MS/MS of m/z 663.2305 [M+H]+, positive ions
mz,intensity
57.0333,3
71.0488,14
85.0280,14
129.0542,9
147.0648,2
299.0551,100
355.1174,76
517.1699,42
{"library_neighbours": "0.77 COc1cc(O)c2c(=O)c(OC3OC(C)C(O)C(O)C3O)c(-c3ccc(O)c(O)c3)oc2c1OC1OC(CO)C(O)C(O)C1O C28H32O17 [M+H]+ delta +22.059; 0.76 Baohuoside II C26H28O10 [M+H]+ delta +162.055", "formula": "C32H38O15", "fragments": "517.1699 C26H29O11+; 355.1174 C20H19O6+; 85.0280 C4H5O2+", "neutral_losses": "C6H10O4 (an anhydro-deoxyhexose) to 517.1699", "np_class": "Shikimates and Phenylpropanoids > Flavonoids > Flavonols", "smiles": "CC(C)=CCc1c(OC2OC(CO)C(O)C(O)C2O)cc(O)c2c(=O)c(OC3OC(C)C(O)C(O)C3O)c(-c3ccc(O)cc3)oc12", "name": "Epimedoside A", "main_family": "Berberidaceae", "instrument": "Orbitrap ID-X", "collision_energy": "stepped or merged NCE 15/20/60"}
